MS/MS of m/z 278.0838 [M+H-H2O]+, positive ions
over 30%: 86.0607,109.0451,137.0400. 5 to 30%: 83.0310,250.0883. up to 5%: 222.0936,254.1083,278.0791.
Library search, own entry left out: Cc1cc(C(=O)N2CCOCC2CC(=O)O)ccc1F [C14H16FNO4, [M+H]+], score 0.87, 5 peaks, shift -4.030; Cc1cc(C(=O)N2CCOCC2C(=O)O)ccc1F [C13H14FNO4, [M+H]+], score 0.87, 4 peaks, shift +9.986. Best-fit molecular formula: C14H14FNO5. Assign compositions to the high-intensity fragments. 250.0883 C13H13FNO3+; 222.0936 C12H13FNO2+; 137.0400 C8H6FO+; 109.0451 C7H6F+; 86.0607 C4H8NO+; 83.0310 C5H4F+. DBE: 8. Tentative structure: O=C(O)C1COCCN1C(=O)C1Cc2cc(F)ccc2O1. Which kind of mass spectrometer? Bruker timsTOF Pro 2. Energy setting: stepped 20/40/60 eV.
